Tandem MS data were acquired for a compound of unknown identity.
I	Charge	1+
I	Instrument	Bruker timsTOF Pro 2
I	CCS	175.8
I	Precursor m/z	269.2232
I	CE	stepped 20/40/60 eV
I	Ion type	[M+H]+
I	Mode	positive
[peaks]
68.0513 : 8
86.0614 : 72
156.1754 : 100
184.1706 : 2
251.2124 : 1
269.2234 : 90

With [M+H]+ as the ion type, we get M = 269.2232 - 1.0073 = 268.2159.
The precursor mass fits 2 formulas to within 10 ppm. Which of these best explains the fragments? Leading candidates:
C15H28N2O2 +3.2 ppm, 100%
C8H25FN8O +8.9 ppm, 1%
The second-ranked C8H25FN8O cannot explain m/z 156.1754, whereas C15H28N2O2 assigns it as C10H22N+.
Selected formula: C15H28N2O2 (error +3.2 ppm, RDBE 3).
Candidate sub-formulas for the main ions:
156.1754 C10H22N+, loss of C5H7NO2
86.0614 C4H8NO+, loss of C11H21NO
68.0513 C4H6N+, loss of C11H23NO2
Assign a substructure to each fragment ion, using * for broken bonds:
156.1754 *N1CCC(CCC(C)C)CC1
86.0614 *C1CC(O)CN1
68.0513 *C1CNC(*)C1
What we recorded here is 5-[4-(3-methylbutyl)piperidine-1-carbonyl]pyrrolidin-3-ol, with formula C15H28N2O2 and SMILES CC(C)CCC1CCN(C(=O)C2CC(O)CN2)CC1.
